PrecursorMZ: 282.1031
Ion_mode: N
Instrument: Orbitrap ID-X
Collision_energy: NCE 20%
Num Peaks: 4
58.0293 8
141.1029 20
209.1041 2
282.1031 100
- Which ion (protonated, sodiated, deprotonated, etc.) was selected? [M-H]-
- Chemical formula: C11H17N5O2S
- Main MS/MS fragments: 141.1029 C7H13N2O-, 58.0293 C2H4NO-
- Structure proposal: CC(=O)N1CCCN(C(=O)Nc2nnc(C)s2)CC1
